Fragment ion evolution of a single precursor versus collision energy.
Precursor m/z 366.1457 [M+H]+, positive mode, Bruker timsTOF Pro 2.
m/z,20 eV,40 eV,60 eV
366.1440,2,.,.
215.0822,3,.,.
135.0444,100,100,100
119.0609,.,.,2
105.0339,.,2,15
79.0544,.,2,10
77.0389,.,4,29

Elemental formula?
C20H19N3O4
Structural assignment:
O=C(CCCc1nc(-c2ccccc2)no1)NCc1ccc2c(c1)OCO2
